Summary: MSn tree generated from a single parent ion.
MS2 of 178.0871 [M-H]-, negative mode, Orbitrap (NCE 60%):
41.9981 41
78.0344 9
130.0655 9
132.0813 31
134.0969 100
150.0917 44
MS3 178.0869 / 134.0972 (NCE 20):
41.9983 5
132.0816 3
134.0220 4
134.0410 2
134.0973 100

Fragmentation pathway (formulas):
C10H12NO2-, minus CO2 gives C9H12N-
1. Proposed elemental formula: C10H13NO2
2. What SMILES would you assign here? N#CC1(C(=O)O)CC2CCC1CC2
